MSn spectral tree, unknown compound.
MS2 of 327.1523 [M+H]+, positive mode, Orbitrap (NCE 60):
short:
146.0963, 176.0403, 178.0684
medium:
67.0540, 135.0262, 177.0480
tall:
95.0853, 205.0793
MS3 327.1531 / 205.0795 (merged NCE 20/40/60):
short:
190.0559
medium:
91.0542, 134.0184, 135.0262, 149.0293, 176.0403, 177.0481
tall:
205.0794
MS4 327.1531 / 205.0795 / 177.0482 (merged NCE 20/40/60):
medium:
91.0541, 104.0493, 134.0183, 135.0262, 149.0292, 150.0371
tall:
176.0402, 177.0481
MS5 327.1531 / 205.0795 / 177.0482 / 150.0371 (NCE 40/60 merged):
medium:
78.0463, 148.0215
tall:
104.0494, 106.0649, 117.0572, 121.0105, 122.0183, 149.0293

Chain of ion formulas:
C19H23N2OS+, minus C8H10O gives C11H13N2S+, minus C2H4 gives C9H9N2S+, minus CHN gives C8H8NS+
Elemental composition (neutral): C19H22N2OS. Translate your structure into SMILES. c1(-c2ccc(CC)cc2)csc(NC(=O)C2CC3CCC2C3)n1.
